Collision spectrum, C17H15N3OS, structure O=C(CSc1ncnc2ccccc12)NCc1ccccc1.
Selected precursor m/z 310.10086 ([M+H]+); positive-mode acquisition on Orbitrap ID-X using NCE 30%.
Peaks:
strong (>30%): 177.04813 [C9H9N2S+] 203.02747 [C10H7N2OS+] 310.10120 [C17H16N3OS+]
medium (5-30%): 91.05409 [C7H7+] 110.98994 131.06024 [C8H7N2+] 144.06819 146.07136 163.03227 [C8H7N2S+] 175.03270 [C9H7N2S+]
weak (<5%): 147.05524
